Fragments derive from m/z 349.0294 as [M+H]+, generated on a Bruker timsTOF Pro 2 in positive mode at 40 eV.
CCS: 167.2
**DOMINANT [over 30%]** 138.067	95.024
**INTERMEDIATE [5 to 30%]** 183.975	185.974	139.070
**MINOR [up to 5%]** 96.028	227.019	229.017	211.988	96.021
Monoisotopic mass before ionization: 348.0222
Which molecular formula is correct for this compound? C14H13BrN4O2
Peak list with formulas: 183.975 C7H7BrN+, 138.067 C6H8N3O+, 95.024 C4H3N2O+
SMILES: O=C1NCCN(C(=O)c2cn[nH]c2)C1c1ccccc1Br
